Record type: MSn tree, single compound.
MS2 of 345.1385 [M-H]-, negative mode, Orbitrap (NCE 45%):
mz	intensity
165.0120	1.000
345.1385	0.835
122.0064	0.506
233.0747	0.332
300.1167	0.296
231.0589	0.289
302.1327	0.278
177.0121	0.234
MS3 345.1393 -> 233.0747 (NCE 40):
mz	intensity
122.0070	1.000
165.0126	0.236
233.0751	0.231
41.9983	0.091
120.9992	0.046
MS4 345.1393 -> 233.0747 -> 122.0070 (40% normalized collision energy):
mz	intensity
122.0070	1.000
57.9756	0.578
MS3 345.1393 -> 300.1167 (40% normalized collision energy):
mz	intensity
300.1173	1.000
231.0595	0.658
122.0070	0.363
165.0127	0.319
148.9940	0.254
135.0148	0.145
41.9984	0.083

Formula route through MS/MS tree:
C17H21N4O2S- -(C5H8N2O)-> C12H13N2OS- -(C6H9NO)-> C6H4NS-
C17H21N4O2S- -(CH3NO)-> C16H18N3OS-
Question: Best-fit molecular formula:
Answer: C17H22N4O2S
Question: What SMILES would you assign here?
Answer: NC(=O)C1CCCN1C1CCN(C(=O)c2cc3ccsc3[nH]2)CC1
